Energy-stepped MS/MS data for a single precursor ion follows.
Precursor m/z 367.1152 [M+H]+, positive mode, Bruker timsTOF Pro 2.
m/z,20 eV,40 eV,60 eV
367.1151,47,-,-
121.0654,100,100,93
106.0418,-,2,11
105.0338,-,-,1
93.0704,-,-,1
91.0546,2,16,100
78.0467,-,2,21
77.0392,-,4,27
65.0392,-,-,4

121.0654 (C8H9O+) is most intense at low collision energy but is overtaken by 91.0546 (C7H7+) at high collision energy.
Fragments	121.0654 C8H9O+, 106.0418 C7H6O+, 91.0546 C7H7+, 78.0467 C6H6+, 77.0392 C6H5+
Formula	C17H22N2O3S2
Smiles	CCN(CC)S(=O)(=O)c1ccc(SCc2cccc(OC)c2)nc1
